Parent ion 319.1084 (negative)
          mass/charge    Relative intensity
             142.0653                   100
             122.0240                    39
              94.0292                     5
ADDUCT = [M-H]-
FORMULA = C19H16N2O3
PRECURSOR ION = C19H15N2O3-
FRAGMENTS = 94.0292 C5H4NO-
GROUPS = urea, benzene ring
SMILES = O=C(Nc1ccc2c(c1)OCCO2)Nc1cccc2ccccc12
INSTRUMENT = Orbitrap ID-X
COLLISION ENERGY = 60% (normalized)
